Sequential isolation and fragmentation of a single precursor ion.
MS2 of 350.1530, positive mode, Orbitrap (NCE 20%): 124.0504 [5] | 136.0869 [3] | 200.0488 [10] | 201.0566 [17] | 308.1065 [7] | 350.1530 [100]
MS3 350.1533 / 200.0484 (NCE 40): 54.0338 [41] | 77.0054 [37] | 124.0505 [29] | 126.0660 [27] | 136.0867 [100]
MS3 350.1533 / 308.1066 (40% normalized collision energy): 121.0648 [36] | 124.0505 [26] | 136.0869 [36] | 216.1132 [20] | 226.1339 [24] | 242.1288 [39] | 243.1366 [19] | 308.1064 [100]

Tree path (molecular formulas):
C17H24N3O3S+, minus C10H14O gives C7H10N3O2S+
C17H24N3O3S+, minus C3H6 gives C14H18N3O3S+
1. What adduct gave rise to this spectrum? [M+H]+
2. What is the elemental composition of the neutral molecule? C17H23N3O3S
3. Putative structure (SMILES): Cc1ccc(C(C)C)c(OCc2nnc3n2CCS(=O)(=O)CC3)c1
